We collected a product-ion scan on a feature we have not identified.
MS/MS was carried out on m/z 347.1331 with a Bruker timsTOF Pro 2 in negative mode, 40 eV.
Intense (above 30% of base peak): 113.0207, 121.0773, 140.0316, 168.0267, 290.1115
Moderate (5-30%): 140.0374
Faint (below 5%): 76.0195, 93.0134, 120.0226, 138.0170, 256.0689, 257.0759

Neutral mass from [M-H]-: 347.1331 + 1.0073 = 348.1404 Da.
Of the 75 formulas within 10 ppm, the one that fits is C17H18F2N4O2 (+1.7 ppm, RDBE 10).
Taking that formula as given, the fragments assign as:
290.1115 C15H14F2N3O-, loss of C2H3NO
168.0267 C8H4F2NO-, loss of C9H13N3O
140.0316 C7H4F2N-, loss of C10H13N3O2
121.0773 C7H9N2-, loss of C10H8F2N2O2
113.0207 C6H3F2-, loss of C11H14N4O2
Which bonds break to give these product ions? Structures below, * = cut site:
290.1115 *C(NC(=O)c1ccc(N(C)C)nc1)c1ccc(F)c(F)c1
140.0316 *NC(*)c1ccc(F)c(F)c1
121.0773 *c1ccc(N(C)C)nc1
113.0207 *c1ccc(F)c(F)c1
So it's CNC(=O)C(NC(=O)c1ccc(N(C)C)nc1)c1ccc(F)c(F)c1, which fits C17H18F2N4O2.
Stereochemistry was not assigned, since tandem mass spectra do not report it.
